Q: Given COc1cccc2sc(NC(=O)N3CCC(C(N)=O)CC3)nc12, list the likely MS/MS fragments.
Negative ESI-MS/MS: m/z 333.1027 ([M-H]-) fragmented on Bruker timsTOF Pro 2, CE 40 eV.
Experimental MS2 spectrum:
125.0724 ... 6 C6H9N2O-
127.0878 ... 100 C6H11N2O-
138.0018 ... 4
139.0098 ... 20
162.9970 ... 3 C7H3N2OS-
164.0048 ... 21 C7H4N2OS-
165.0139 ... 3 C7H5N2OS-
178.0199 ... 3 C8H6N2OS-
179.0277 ... 16 C8H7N2OS-
189.0125 ... 9 C9H5N2OS-
190.9913 ... 40 C8H3N2O2S-
204.0360 ... 7 C10H8N2OS-
247.0421 ... 5
274.0661 ... 3 C13H12N3O2S-
318.0784 ... 7 C14H14N4O3S-
333.1017 ... 3 C15H17N4O3S-
Collision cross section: 183.5
